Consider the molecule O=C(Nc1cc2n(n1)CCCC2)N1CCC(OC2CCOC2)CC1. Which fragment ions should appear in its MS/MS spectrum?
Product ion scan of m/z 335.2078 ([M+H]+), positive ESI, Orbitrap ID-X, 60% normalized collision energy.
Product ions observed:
{164.082, 100} <C8H10N3O+>
{84.080, 41} <C5H10N+>
{91.054, 39} <C7H7+>
{140.045, 25}
{56.049, 18} <C3H6N+>
{55.054, 12} <C4H7+>
{122.035, 10} <C5H4N3O+>
{168.081, 9}
{100.075, 7} <C5H10NO+>
{167.073, 7}
{71.049, 3} <C4H7O+>
{67.054, 2} <C5H7+>
{42.034, 2} <C2H4N+>
